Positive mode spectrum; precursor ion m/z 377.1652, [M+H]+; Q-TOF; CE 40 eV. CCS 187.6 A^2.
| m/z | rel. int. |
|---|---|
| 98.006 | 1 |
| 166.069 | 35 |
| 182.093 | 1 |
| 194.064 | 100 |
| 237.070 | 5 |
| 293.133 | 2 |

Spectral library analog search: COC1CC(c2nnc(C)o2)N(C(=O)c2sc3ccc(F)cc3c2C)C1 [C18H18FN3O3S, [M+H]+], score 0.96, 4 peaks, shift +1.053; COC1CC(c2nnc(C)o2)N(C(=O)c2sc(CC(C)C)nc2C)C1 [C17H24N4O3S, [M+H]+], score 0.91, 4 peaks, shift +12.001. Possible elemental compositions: C18H24N4O3S (+2.7 ppm), C12H26F2N4O5S (-3.4 ppm), C24H25O2P (-3.4 ppm); 99 CHNOPSFCl formulas within 10 ppm. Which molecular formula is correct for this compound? C18H24N4O3S. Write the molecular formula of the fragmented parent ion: C18H25N4O3S+. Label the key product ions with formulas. 237.070 C11H13N2O2S+; 194.064 C10H12NOS+; 166.069 C9H12NS+. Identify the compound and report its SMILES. COC1CC(c2nnc(C)o2)N(C(=O)c2sc(C3CCCC3)nc2C)C1.
